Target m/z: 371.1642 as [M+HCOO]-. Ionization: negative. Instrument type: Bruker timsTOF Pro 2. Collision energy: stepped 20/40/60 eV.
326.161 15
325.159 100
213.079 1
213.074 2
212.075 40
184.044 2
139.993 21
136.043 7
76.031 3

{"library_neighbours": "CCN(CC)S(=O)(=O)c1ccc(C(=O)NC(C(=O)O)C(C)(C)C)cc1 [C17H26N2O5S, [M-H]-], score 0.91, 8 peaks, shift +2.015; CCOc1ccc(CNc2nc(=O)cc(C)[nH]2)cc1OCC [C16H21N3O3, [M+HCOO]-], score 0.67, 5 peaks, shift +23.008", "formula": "C16H26N2O3S", "smiles": "CCN(CC)S(=O)(=O)c1ccc(C(=O)NC(C)(C)CC)cc1"}
